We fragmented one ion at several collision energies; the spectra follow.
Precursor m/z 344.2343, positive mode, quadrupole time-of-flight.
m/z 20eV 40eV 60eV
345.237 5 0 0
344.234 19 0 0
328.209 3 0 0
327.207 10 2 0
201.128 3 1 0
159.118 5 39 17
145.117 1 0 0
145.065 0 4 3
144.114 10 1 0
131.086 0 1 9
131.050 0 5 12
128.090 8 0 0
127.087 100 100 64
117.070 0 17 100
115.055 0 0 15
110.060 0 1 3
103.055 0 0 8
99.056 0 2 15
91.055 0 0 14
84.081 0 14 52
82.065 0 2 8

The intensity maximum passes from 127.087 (C6H11N2O+) at low energy to 117.070 (C9H9+) at high energy.
Ionized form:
[M+H]+
Can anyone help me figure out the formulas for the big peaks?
327.207 C20H27N2O2+, 159.118 C12H15+, 144.114 C6H14N3O+, 131.050 C9H7O+, 127.087 C6H11N2O+, 117.070 C9H9+, 115.055 C9H7+, 99.056 C4H7N2O+
Formula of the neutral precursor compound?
C20H29N3O2
2D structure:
CC1(C)CCC(CC(=O)NC2CCN(C(N)=O)CC2)c2ccccc21
